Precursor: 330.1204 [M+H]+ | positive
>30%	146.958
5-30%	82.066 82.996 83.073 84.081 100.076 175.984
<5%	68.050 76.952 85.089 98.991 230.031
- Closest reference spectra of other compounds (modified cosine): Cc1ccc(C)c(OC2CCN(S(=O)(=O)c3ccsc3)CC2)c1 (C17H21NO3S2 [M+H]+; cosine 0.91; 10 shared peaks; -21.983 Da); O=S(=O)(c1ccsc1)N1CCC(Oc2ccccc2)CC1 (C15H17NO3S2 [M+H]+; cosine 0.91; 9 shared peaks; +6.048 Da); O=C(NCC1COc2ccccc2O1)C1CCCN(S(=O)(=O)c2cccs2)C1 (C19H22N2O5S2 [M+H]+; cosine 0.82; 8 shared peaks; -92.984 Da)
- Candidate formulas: C13H23ClF2NO2P (+2.5 ppm), C7H16F5N5O4 (+2.7 ppm), C13H17F2N5OS (+2.8 ppm), C15H23NO3S2 (+3.6 ppm), C12H16F5N3O2 (-9.6 ppm); 52 CHNOPSFCl formulas within 10 ppm
- So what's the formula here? C15H23NO3S2
- Assign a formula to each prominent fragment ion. 175.984 C5H6NO2S2+, 146.958 C4H3O2S2+, 100.076 C5H10NO+, 85.089 C5H11N+, 84.081 C5H10N+, 83.073 C5H9N+, 82.996 C4H3S+, 82.066 C5H8N+
- Substructure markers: 84.081 = tetrahydropyridinium (piperidine type)
- Index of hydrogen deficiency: 5
- Please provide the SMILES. O=S(=O)(c1ccsc1)N1CCC(OCC2CCCC2)CC1
- Which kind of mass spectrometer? Bruker timsTOF Pro 2
- Collision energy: 40 eV
